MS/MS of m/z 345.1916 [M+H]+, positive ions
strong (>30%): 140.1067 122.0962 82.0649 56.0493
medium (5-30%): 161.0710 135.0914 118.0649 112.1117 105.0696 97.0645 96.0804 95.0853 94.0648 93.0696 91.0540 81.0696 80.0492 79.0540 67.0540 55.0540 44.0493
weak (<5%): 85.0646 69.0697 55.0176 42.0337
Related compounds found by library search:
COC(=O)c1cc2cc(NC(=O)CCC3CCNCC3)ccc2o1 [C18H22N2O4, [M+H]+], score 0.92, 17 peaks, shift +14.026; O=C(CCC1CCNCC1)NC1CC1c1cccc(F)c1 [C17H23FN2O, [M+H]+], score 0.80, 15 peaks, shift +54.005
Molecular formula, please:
C18H24N4O3
Give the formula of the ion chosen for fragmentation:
C18H25N4O3+
Annotate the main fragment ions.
140.1067 C8H14NO+; 122.0962 C8H12N+; 96.0804 C6H10N+; 95.0853 C7H11+; 93.0696 C7H9+; 82.0649 C5H8N+; 79.0540 C6H7+; 56.0493 C3H6N+
functional_groups:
amide; imide; secondary amine; urea; benzene ring; piperidine
Annotated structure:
CC1(c2cccc(NC(=O)CCC3CCNCC3)c2)NC(=O)NC1=O
Instrument:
Orbitrap ID-X
CE:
60% (normalized)
